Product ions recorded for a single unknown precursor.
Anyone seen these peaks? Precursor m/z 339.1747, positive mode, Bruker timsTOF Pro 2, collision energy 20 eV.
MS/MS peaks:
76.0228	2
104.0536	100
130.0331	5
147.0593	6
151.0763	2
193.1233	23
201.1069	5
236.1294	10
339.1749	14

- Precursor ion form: [M+H]+
- Predicted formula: C17H26N2O3S
- Structure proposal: COc1ccc(C(C)(C)CNC(=O)N2CCSCC2)cc1OC
